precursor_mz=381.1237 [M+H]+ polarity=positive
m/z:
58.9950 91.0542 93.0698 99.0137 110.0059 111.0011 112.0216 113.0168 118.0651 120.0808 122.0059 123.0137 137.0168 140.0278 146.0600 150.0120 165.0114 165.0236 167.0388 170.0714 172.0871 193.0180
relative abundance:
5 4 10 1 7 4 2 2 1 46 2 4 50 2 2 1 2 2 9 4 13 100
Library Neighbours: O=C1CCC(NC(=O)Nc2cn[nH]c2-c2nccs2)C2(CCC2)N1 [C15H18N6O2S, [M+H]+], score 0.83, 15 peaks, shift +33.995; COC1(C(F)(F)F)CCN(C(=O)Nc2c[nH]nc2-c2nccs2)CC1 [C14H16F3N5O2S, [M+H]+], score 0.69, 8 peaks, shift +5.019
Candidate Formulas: C18H21ClF4O2 (-0.5 ppm), C17H16N8OS (-0.9 ppm), C16H20N4O5S (+2.6 ppm), C15H22ClFN2O6 (+3.6 ppm); 74 CHNOPSFCl formulas within 5 ppm
Formula: C17H16N8OS
Precursor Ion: C17H17N8OS+
Diagnostic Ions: 91.0542 = benzyl/tropylium
Smiles: O=C(NCc1ccccc1Cn1cncn1)Nc1cn[nH]c1-c1nccs1
Instrument: Orbitrap ID-X
Collision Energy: NCE 60
